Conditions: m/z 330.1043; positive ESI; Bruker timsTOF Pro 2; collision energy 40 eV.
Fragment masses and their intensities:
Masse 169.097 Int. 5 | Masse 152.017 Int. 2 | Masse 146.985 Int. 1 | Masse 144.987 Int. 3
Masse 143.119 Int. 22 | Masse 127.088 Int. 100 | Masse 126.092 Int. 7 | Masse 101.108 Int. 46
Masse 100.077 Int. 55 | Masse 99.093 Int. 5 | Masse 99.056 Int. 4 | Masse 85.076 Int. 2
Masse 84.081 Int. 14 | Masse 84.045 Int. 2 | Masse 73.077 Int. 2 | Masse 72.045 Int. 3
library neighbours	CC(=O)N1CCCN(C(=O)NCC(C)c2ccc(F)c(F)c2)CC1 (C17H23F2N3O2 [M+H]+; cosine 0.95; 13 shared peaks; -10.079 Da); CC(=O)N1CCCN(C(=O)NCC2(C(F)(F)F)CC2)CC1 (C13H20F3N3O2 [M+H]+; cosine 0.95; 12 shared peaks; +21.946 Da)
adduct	[M+H]+
formula	C14H20ClN3O2S
smiles	CC(=O)N1CCCN(C(=O)NCCc2ccc(Cl)s2)CC1
